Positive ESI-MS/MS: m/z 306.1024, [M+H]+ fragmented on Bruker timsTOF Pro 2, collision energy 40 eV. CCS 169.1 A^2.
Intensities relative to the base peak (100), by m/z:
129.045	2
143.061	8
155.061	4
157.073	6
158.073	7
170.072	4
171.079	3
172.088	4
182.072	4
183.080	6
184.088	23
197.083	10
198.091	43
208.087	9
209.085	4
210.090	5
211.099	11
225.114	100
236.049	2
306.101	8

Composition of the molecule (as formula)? C13H15N5O2S. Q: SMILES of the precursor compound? Cc1cc2nc(NCCS(N)(=O)=O)c3ccccc3n2n1.
